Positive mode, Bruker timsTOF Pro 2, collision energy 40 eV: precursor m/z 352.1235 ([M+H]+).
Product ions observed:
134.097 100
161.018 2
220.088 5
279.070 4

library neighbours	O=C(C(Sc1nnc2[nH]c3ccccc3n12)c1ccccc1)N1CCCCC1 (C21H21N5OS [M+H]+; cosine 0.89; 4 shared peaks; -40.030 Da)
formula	C18H17N5OS
smiles	CN(C)C(=O)C(Sc1n[nH]c2nc3ccccc3n12)c1ccccc1
